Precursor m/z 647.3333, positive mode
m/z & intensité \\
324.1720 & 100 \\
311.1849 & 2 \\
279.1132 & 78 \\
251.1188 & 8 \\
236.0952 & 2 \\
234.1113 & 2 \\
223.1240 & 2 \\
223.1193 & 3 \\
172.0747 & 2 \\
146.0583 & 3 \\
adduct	[2M+H]+
neutral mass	323.1634
formula	C19H21N3O2
fragments	324.1720 C19H22N3O2+, 279.1132 C17H15N2O2+, 251.1188 C16H15N2O+
groups	amide; benzene ring; pyridine
smiles	CCNC(=O)c1ccc(C)c(NC(=O)c2ccnc(C3CC3)c2)c1
name	2-cyclopropyl-N-[5-(ethylcarbamoyl)-2-methylphenyl]pyridine-4-carboxamide
instrument	Bruker timsTOF Pro 2
collision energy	stepped 20/40/60 eV
ccs	252.7
